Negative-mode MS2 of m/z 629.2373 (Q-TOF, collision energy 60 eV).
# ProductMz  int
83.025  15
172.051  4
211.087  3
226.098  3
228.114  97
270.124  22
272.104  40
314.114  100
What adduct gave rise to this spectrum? [2M-H]-. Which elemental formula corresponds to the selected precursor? C32H33N6O8-. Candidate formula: C16H17N3O4. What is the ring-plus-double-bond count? 10. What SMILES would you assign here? Cc1nc(-c2cccc(C(=O)N3CCC(C(=O)O)CC3)c2)no1. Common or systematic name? 1-[3-(5-methyl-1,2,4-oxadiazol-3-yl)benzoyl]piperidine-4-carboxylic acid.
